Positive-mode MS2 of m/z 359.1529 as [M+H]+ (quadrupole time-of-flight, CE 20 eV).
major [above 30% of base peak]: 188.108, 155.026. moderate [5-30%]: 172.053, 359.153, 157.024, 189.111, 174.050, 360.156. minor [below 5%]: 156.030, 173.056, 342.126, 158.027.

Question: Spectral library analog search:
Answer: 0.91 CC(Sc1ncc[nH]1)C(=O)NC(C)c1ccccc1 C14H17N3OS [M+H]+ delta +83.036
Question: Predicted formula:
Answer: C20H23ClN2O2
Question: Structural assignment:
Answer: Clc1cccc(OC)c1CNC(C)c1cccc(N2CCCC2=O)c1
Question: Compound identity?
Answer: 1-[3-(1-{[(2-chloro-6-methoxyphenyl)methyl]amino}ethyl)phenyl]pyrrolidin-2-one
